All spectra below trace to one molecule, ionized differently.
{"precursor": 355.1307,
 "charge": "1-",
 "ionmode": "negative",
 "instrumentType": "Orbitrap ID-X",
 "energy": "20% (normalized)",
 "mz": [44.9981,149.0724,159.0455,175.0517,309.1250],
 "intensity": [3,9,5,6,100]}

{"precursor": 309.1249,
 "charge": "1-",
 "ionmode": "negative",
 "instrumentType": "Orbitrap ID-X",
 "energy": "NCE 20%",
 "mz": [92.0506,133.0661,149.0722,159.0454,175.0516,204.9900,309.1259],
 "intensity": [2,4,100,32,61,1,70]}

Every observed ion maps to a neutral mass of 310.1325 from 355.1307 as [M+HCOO]-; 310.1322 from 309.1249 as [M-H]-.
Q: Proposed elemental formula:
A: C18H18N2O3
Q: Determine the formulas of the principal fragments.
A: from the [M-H]- precursor, 175.0516 C9H7N2O2-; 159.0454 C10H7O2-; 149.0722 C8H9N2O-; 133.0661 C9H9O-
Q: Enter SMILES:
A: CNC(=O)c1cccc(NC(=O)C2CCOc3ccccc32)c1
